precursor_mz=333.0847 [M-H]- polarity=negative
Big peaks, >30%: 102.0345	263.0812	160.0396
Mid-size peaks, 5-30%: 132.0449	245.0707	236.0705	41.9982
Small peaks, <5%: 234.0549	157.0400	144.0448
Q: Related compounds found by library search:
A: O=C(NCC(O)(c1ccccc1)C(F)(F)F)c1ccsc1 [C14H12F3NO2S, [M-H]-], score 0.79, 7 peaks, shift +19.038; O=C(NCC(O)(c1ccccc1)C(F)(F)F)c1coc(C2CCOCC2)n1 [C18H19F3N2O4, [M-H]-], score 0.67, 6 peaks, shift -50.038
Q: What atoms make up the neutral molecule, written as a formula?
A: C17H13F3N2O2
Q: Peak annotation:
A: 160.0396 C9H6NO2-; 132.0449 C8H6NO-; 102.0345 C7H4N-
Q: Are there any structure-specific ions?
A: 41.9982 = cyanate
Q: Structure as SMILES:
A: N#Cc1cccc(C(=O)NCC(O)(c2ccccc2)C(F)(F)F)c1
Q: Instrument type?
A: Orbitrap ID-X, MSn scans merged into one pseudo-MS2
Q: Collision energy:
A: merged NCE 15/20/40/60
